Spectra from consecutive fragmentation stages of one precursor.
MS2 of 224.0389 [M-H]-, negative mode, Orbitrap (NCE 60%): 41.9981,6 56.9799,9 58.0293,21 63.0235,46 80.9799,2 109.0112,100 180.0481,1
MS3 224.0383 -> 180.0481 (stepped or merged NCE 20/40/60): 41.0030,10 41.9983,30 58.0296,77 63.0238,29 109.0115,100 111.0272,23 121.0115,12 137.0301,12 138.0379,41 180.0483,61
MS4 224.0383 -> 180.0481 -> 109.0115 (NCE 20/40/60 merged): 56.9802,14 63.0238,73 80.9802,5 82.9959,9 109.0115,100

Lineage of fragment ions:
C10H10NO3S- -(CO2)-> C9H10NOS- -(C3H5NO)-> C6H5S-
Question: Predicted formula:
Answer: C10H11NO3S
Question: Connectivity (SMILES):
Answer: C1c2cc(C(=O)O)sc2CCN1C(C)=O
